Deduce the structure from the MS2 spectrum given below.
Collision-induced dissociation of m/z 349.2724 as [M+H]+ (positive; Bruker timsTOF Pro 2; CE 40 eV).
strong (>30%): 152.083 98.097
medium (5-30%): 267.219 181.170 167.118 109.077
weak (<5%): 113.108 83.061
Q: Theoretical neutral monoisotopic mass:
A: 348.2638
Q: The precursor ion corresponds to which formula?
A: C18H33N6O+
Q: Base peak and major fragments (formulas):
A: 267.219 C14H27N4O+, 167.118 C9H15N2O+, 152.083 C7H10N3O+, 109.077 C6H9N2+, 98.097 C6H12N+
Q: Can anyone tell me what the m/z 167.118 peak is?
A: C9H15N2O+
Q: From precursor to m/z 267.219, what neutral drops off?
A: C4H6N2
Q: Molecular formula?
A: C18H32N6O
Q: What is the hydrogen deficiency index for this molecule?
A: 6
Q: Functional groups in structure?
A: tertiary amine; urea; piperidine; piperazine; pyrazole
Q: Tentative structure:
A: Cc1cnn(CCNC(=O)N2CCC(CN3CCN(C)CC3)CC2)c1
